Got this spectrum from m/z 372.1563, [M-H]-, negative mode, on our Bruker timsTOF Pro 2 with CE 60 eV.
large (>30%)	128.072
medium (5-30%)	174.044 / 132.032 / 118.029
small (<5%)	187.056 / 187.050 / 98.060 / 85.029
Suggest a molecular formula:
C19H23N3O5
Can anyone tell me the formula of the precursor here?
C19H22N3O5-
2D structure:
COc1ccc(-c2noc(CCCC(=O)N3CCC(C)(C(=O)O)C3)n2)cc1
